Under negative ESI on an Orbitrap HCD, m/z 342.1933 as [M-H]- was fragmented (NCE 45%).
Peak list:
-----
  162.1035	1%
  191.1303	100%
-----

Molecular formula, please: C18H25N5O2. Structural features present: amide, piperidine. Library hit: 1-[4-(5-CYCLOPROPYL-4H-1,2,4-TRIAZOL-3-YL)PIPERIDIN-1-YL]-3-(3,5-DIMETHYL-1,2-OXAZOL-4-YL)PROPAN-1-ONE. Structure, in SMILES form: Cc1noc(C)c1CCC(=O)N1CCC(c2nc(C3CC3)n[nH]2)CC1.
